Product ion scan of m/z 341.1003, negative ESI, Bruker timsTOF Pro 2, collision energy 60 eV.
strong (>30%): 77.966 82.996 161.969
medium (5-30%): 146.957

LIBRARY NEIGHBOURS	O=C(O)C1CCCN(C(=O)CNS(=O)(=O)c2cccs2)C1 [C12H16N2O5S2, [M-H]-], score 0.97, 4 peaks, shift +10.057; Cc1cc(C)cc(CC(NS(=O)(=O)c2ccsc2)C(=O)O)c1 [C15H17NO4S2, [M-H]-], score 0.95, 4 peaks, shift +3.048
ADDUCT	[M-H]-
CANDIDATE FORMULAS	C13H16F2N6OS (+0.4 ppm), C15H22N2O3S2 (+1.1 ppm), C15H17ClF2N4O (+4.9 ppm), C23H15FO2 (+5.8 ppm), C7H18F4N6O3S (-6.3 ppm); 83 CHNOPSFCl formulas within 10 ppm
FORMULA	C15H22N2O3S2
FRAGMENTS	161.969 C4H4NO2S2-; 82.996 C4H3S-; 77.966 NO2S-
GROUPS	amide, sulfonamide, thiophene
SMILES	CC(C)(C)C1=CCN(C(=O)CNS(=O)(=O)c2cccs2)CC1
